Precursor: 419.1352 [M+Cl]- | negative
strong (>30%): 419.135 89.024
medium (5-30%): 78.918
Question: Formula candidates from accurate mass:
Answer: C19H23F3N2O3 (-0.7 ppm), C15H27F6O2P (+1.3 ppm), C10H26ClN10O2P (-2.2 ppm); 47 CHNOPSFCl formulas within 5 ppm
Question: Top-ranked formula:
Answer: C19H23F3N2O3
Question: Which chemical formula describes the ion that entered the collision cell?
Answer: C19H23ClF3N2O3-
Question: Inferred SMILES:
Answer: O=C(NC1CCN(C(=O)c2ccccc2C(F)(F)F)CC1)C1CCOCC1
Question: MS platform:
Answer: Orbitrap ID-X
Question: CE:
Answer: stepped or merged NCE 15/20/60
